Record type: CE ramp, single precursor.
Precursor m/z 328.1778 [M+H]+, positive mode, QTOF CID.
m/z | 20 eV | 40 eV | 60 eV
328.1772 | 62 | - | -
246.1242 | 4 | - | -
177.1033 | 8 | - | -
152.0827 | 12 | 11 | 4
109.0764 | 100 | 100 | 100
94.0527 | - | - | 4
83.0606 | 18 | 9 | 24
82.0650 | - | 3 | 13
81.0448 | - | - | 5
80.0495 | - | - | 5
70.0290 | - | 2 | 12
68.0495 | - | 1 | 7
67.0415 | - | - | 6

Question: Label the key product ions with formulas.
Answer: 152.0827 C7H10N3O+, 109.0764 C6H9N2+, 83.0606 C4H7N2+, 70.0290 C3H4NO+
Question: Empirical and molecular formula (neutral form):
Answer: C17H21N5O2
Question: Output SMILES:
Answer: CC(NC(=O)NCCOc1ccc(CC#N)cc1)c1cnn(C)c1
Question: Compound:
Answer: 1-{2-[4-(cyanomethyl)phenoxy]ethyl}-3-[1-(1-methyl-1H-pyrazol-4-yl)ethyl]urea
